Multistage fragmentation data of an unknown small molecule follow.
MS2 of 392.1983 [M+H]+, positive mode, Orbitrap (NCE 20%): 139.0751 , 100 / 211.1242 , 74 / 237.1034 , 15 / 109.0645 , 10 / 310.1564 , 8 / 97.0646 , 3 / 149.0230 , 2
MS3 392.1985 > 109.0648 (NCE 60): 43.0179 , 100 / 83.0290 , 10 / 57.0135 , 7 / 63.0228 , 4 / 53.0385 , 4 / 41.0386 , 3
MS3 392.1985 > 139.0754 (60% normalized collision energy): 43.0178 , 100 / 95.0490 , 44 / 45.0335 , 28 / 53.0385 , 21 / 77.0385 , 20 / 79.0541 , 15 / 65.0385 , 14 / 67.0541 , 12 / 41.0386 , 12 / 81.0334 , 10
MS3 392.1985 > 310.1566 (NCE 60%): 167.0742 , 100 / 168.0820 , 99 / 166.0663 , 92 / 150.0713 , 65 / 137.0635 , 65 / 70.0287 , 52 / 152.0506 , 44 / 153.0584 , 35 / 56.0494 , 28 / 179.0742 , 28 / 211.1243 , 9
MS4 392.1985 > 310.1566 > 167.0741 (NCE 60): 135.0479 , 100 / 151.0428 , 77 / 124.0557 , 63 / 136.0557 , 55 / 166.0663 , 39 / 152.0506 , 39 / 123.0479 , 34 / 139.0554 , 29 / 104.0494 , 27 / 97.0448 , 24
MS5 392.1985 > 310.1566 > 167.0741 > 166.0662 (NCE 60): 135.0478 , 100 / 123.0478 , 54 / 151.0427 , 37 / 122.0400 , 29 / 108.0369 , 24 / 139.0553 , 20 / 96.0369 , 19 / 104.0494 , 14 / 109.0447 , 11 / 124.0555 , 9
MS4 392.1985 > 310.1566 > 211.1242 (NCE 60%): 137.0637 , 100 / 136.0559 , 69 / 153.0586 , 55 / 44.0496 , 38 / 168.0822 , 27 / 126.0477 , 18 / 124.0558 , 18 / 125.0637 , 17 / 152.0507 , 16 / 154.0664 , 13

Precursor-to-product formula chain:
C20H27FN3O4+ -(C13H18FN3O3)-> C7H9O+
C20H27FN3O4+ -(C12H16FN3O2)-> C8H11O2+
C20H27FN3O4+ -(C5H6O)-> C15H21FN3O3+ -(C6H11N2O2)-> C9H10FNO+ -(H)-> C9H9FNO+
C20H27FN3O4+ -(C5H6O)-> C15H21FN3O3+ -(C4H5NO2)-> C11H16FN2O+
Formula	C20H26FN3O4
Smiles	COCC(NC(=O)N1CCN(c2ccc(F)c(OC)c2)CC1)c1ccc(C)o1
